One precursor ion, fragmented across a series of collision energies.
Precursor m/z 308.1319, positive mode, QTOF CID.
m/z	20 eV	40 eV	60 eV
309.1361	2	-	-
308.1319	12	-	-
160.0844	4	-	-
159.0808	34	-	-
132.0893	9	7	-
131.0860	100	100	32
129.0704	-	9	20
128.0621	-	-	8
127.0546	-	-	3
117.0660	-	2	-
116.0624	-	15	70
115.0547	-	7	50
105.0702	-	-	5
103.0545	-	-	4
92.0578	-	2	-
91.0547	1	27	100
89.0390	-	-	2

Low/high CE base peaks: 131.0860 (C10H11+) / 91.0547 (C7H7+).
Ionized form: [M+H]+. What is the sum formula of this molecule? C16H21NO3S. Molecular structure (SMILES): Cc1cccc(C2(C(=O)NC3CCS(=O)(=O)C3C)CC2)c1. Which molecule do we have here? N-[(2S,3S)-2-methyl-1,1-dioxo-1lambda6-thiolan-3-yl]-1-(3-methylphenyl)cyclopropane-1-carboxamide.
